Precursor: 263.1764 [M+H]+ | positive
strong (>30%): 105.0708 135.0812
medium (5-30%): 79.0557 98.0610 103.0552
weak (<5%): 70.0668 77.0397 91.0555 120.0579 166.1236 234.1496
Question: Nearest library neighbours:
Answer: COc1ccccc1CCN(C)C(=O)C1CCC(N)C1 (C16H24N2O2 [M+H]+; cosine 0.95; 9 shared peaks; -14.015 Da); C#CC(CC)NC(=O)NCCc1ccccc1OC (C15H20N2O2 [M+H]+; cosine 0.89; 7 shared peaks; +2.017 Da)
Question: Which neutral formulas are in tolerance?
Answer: C12H23FN2O3 (-0.6 ppm), C14H27ClO2 (-3.2 ppm), C15H22N2O2 (+3.8 ppm), C12H26N2O2S (-9.1 ppm); 8 CHNOPSFCl formulas within 10 ppm
Question: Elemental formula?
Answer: C15H22N2O2
Question: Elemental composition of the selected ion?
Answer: C15H23N2O2+
Question: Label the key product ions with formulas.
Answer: 135.0812 C9H11O+; 105.0708 C8H9+; 98.0610 C5H8NO+
Question: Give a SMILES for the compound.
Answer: COc1ccccc1CCN(C)C(=O)C1CCNC1
Question: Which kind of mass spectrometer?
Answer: Bruker timsTOF Pro 2
Question: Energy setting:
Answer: 40 eV
Question: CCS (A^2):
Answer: 160.2
